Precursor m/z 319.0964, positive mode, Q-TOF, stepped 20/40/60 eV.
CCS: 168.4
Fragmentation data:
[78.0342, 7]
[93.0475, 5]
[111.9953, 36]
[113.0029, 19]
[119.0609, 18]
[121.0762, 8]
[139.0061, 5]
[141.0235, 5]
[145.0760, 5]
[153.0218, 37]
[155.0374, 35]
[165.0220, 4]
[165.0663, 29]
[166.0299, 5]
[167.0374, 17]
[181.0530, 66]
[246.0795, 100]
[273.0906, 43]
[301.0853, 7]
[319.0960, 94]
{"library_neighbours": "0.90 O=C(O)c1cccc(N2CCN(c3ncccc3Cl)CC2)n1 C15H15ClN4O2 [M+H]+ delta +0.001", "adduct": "[M+H]+", "formula": "C15H15ClN4O2", "neutral_losses": "CH2O2 (formic acid (or H2O + CO)) to 273.0906", "groups": "carboxylic acid, pyridine, piperazine, aryl chloride", "smiles": "c1(C(=O)O)cccc(N2CCN(c3ccc(Cl)cn3)CC2)n1"}
